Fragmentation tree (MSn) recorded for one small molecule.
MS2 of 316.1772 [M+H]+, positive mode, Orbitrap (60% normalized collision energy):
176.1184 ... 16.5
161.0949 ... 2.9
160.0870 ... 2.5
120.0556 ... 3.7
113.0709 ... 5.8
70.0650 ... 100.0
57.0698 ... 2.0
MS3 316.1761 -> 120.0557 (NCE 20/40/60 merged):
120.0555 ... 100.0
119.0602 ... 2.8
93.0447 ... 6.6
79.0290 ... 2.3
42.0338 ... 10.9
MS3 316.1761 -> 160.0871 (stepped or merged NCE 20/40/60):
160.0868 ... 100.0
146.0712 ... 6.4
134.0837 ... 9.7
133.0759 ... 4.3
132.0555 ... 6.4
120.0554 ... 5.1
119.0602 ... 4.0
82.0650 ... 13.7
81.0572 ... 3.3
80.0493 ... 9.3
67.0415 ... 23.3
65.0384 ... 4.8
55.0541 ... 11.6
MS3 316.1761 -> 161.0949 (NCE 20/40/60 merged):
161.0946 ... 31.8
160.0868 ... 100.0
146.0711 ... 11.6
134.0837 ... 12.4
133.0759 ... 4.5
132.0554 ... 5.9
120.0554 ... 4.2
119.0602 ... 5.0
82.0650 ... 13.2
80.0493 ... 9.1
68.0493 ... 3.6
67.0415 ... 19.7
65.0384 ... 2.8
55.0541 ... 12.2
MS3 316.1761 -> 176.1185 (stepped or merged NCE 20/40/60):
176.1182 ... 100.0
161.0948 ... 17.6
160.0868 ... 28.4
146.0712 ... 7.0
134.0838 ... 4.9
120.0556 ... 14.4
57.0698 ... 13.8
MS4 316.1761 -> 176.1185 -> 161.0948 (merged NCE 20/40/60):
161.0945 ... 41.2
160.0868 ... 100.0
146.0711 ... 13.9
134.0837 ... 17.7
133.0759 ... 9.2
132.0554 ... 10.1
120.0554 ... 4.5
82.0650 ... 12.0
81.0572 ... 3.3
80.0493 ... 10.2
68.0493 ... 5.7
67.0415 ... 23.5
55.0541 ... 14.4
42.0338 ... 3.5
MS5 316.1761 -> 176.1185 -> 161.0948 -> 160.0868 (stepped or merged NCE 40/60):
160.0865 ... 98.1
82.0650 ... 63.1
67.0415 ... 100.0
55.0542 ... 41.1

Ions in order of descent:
C16H22N5O2+ -(C10H16N2O2)-> C6H6N3+
C16H22N5O2+ -(C7H12N2O2)-> C9H10N3+
C16H22N5O2+ -(C7H11N2O2)-> C9H11N3+
C16H22N5O2+ -(C6H8N2O2)-> C10H14N3+ -(CH3)-> C9H11N3+ -(H)-> C9H10N3+
What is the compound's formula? C16H21N5O2
In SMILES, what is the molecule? CC(C)(C)c1cn2nc(C(=O)N3CCCC3C(N)=O)ccc2n1
